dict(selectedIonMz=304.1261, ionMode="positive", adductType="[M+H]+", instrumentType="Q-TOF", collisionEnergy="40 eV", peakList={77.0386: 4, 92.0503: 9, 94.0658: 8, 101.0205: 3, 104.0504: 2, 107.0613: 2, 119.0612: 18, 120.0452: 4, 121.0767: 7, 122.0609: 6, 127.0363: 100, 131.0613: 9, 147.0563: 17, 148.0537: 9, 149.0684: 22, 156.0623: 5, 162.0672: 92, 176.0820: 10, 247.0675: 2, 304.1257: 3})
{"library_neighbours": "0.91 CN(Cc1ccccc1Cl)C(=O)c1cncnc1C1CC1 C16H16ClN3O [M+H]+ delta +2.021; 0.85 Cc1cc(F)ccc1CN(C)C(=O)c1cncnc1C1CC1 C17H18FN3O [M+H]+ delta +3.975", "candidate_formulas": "C10H23ClFN3O2S (+1.5 ppm), C16H15F2N3O (+1.7 ppm), C14H20F2NO2P (-3.8 ppm), C16H18FN3S (-5.7 ppm), C9H18N7O3P (-6.8 ppm); 33 CHNOPSFCl formulas within 10 ppm", "formula": "C16H15F2N3O", "diagnostic_ions": "77.0386 = phenyl", "smiles": "CN(Cc1ccc(F)c(F)c1)C(=O)c1cncnc1C1CC1"}
